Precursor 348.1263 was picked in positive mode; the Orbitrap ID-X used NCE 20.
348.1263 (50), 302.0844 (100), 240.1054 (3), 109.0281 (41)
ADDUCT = [M+H]+
FORMULA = C18H21NO4S
SMILES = CCOC(=O)c1c(NC(=O)c2ccoc2C)sc2c1CCCCC2
